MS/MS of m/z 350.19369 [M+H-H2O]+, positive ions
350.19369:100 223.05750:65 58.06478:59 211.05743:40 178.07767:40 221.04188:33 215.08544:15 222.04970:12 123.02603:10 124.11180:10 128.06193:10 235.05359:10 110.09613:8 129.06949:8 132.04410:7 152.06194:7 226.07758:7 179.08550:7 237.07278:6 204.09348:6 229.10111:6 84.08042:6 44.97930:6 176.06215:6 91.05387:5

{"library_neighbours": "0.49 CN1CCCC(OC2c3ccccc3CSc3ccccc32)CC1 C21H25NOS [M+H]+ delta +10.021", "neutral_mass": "367.1970", "formula": "C23H29NOS", "groups": "alcohol, tertiary amine, thioether, benzene ring", "name": "11-)2-)(dimethylamino)methyl(cyclohexyl(-6H-benzo)c()1(benzothiepin-11-ol", "smiles": "CN(C)CC1CCCCC1C1(O)c2ccccc2CSc2ccccc21", "instrument": "Orbitrap ID-X, MSn scans merged into one pseudo-MS2", "collision_energy": "stepped or merged NCE 20/40/45/60"}
